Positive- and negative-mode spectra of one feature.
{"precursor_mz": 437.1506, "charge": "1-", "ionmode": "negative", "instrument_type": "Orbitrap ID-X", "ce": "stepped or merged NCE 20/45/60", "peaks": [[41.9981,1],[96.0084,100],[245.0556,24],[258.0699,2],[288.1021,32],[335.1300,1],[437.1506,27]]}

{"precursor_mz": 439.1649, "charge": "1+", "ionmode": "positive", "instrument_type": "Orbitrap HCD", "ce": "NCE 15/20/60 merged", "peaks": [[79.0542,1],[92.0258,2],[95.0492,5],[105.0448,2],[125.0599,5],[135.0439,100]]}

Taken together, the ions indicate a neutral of 438.1579 from 437.1506 as [M-H]-; 438.1576 from 439.1649 as [M+H]+.
MolecularFormula: C27H22N2O4
What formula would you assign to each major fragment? from the [M-H]- precursor, 288.1021 C19H14NO2-; 245.0556 C12H9N2O4-; 96.0084 C4H2NO2-
Structure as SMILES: COc1ccc(C(=O)NN2C(=O)C3C4c5ccccc5C(C)(c5ccccc54)C3C2=O)cc1
